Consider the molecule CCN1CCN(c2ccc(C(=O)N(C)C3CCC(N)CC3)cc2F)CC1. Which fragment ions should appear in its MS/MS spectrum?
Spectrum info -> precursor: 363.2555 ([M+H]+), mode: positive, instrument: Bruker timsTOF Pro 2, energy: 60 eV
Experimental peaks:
| Mass | Abund |
| --- | --- |
| 235.125 | 1000 |
| 164.051 | 931 |
| 123.025 | 825 |
| 192.107 | 596 |
| 178.092 | 413 |
| 136.033 | 307 |
| 138.072 | 275 |
| 95.030 | 263 |
| 136.056 | 238 |
| 151.080 | 236 |
| 195.094 | 228 |
| 109.046 | 205 |
| 116.050 | 156 |
| 79.055 | 126 |
| 135.049 | 116 |
| 149.064 | 115 |
Ion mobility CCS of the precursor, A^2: 203.8
